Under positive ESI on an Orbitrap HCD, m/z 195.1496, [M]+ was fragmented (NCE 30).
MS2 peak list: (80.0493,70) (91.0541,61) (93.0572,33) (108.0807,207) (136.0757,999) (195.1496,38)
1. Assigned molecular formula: C11H19N2O+
2. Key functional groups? lactam, quaternary ammonium, alkyne
3. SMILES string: C[N+](C)(C)CC#CCN1CCCC1=O
4. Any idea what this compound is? Oxotremorine M
